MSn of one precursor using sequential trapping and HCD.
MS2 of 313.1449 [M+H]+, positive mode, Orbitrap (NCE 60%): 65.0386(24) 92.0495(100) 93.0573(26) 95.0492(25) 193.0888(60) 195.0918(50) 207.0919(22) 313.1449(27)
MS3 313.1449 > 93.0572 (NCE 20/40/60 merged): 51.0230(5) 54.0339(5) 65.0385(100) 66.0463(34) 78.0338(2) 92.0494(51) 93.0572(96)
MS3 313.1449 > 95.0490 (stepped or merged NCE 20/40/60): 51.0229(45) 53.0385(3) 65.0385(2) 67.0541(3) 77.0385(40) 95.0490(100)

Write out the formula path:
C20H17N4+ -(C14H10N3)-> C6H7N+
formula	C20H16N4
smiles	c1ccccc1N1N=C2N(c3ccccc3)C1N2c1ccccc1
